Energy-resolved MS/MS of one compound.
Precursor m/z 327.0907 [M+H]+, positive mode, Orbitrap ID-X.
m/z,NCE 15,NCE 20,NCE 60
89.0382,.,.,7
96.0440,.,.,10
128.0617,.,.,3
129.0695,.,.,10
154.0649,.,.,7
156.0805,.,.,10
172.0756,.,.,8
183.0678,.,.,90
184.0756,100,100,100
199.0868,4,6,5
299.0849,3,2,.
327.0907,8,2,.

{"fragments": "184.0756 C12H10NO+; 183.0678 C12H9NO+; 156.0805 C11H10N+; 96.0440 C5H6NO+", "formula": "C16H14N4O2S", "smiles": "Cc1nnsc1C(=O)NCc1cccc(Oc2ccccn2)c1"}
